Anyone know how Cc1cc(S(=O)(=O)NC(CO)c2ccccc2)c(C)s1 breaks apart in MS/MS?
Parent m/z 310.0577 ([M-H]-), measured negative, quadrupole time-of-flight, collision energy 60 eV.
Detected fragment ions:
**+++ above 30% of base peak** 111.027
**++ 5-30%** 96.004 109.011
